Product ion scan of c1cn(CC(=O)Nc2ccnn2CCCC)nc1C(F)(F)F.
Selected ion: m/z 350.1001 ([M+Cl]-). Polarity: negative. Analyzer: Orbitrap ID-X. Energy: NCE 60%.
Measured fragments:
- Moderate [5-30%]: 68.995 [CF3-]; 175.013 [C6H2F3N2O-]; 82.041 [C3H4N3-]; 89.014 [C5HN2-]; 109.021 [C5H2FN2-]; 82.010
- Intense [>30%]: 129.027 [C5H3F2N2-]; 135.018 [C4H2F3N2-]
